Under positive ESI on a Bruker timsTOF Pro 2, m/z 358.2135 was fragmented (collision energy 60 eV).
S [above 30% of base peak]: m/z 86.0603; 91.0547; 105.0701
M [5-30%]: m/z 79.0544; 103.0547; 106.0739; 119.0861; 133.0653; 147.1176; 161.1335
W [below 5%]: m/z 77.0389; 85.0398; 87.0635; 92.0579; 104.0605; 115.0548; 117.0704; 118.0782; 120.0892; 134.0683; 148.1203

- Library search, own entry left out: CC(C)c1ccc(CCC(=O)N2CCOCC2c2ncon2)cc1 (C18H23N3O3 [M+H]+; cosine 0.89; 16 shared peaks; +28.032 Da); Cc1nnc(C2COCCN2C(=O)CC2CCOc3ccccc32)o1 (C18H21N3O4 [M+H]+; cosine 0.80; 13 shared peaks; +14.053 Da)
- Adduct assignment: [M+H]+
- Best-fit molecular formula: C20H27N3O3
- Which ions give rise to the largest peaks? 105.0701 C8H9+, 91.0547 C7H7+, 86.0603 C4H8NO+
- Which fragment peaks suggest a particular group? 91.0547 = benzyl/tropylium; 77.0389 = phenyl
- Propose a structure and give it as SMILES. Cc1noc(C2COCCN2C(=O)CCc2ccc(CC(C)C)cc2)n1
